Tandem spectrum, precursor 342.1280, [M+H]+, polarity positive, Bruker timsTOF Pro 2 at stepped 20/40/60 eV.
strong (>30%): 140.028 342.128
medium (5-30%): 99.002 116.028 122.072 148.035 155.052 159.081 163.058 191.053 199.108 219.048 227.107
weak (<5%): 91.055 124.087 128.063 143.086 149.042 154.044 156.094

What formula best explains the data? C18H19N3O2S
Predicted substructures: thioether, benzene ring
Translate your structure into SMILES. C=CCn1c(C)nnc1SCc1cc(=O)oc2cc(C)c(C)cc12
